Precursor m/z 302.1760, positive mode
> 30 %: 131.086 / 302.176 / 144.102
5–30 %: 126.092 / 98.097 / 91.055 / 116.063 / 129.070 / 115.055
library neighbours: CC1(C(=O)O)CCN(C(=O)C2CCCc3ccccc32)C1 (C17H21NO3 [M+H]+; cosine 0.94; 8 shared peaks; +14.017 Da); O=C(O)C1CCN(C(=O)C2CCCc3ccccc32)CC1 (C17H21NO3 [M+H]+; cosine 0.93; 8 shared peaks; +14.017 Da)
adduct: [M+H]+
candidate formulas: C8H24FN7O2S (-3.0 ppm), C18H23NO3 (+3.1 ppm), C13H21F2N5O (-8.9 ppm); 17 CHNOPSFCl formulas within 10 ppm
formula: C18H23NO3
fragments: 144.102 C7H14NO2+, 131.086 C10H11+, 126.092 C7H12NO+, 98.097 C6H12N+, 91.055 C7H7+
smiles: CC1CCC(C(=O)O)CN1C(=O)Cc1ccc2c(c1)CCC2
instrument: Bruker timsTOF Pro 2
collision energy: 20/40/60 eV combined
ccs: 176.7
